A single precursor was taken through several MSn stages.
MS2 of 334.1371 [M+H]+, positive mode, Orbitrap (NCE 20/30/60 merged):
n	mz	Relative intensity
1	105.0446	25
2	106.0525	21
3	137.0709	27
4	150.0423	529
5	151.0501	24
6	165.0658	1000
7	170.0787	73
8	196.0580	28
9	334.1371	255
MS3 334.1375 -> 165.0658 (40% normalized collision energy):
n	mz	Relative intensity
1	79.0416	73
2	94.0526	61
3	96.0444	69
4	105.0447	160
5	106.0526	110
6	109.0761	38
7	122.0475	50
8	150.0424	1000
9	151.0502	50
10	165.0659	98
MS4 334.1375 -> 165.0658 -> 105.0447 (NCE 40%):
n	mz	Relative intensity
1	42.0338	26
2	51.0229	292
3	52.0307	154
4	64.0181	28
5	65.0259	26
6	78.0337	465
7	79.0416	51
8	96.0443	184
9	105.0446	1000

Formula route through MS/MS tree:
C14H19F3N3O3+ -(C6H10F3NO)-> C8H9N2O2+ -(C2H4O2)-> C6H5N2+
formula	C14H18F3N3O3
smiles	COc1ncc(C)cc1NC(=O)N1CCC(O)(C(F)(F)F)CC1
